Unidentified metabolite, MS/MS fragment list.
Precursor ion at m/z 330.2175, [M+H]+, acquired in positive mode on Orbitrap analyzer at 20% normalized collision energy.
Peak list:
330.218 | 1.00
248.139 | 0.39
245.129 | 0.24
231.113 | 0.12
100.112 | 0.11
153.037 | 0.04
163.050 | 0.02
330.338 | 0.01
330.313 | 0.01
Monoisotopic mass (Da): 329.2103
State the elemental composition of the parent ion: C19H28N3O2+
Annotated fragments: 248.139 C13H18N3O2+, 245.129 C14H17N2O2+, 231.113 C13H15N2O2+, 100.112 C6H14N+
Fragment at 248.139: C13H18N3O2+
What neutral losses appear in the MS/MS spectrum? C5H11N (piperidine) to 245.129
What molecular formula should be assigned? C19H27N3O2
Rings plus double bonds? 8
Which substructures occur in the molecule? amide; urea; benzene ring; piperidine
Annotated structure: O=C(Nc1cccc(C(=O)N2CCCCC2)c1)NC1CCCCC1
